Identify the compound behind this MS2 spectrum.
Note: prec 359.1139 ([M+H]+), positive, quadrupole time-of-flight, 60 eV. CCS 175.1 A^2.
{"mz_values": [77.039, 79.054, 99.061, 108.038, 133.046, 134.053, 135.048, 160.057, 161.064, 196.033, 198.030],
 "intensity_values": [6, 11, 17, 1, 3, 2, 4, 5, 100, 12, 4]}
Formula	C17H18ClF3N2O
Smiles	O=C(NCCc1c[nH]c2cc(F)c(Cl)cc12)C1CCCC(F)(F)C1
